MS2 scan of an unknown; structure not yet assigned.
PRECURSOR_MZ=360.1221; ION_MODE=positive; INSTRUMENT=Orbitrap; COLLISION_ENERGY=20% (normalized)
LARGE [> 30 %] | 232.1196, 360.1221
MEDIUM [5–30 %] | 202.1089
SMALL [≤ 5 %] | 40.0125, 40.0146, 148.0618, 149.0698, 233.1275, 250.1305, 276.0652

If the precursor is [M+H]+, then M = 360.1221 - 1.0073 = 359.1148 Da.
Tolerance 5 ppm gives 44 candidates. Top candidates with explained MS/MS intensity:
C17H18ClN5O2 -0.2 ppm, 94%
C16H18N5O3P +0.3 ppm, 94%
C12H15F2N7O4 -1.5 ppm, 94%
The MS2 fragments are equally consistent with C17H18ClN5O2 and with C16H18N5O3P; C17H18ClN5O2 is the formula (-0.2 ppm, RDBE 11).
The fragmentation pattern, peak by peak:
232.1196 C11H14N5O+, loss of C6H5ClO
202.1089 C10H12N5+, loss of C7H7ClO2
149.0698 C6H7N5+, loss of C11H12ClO2
Bond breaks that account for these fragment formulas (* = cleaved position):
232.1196 *Cc1nn(C2CCOCC2)c2ncnc(N)c12
149.0698 *Cc1nn(*)c2ncnc(N)c12
This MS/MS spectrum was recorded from n1cnc2c(c1N)c(COc1cccc(Cl)c1)nn2C1CCOCC1, which has the formula C17H18ClN5O2.
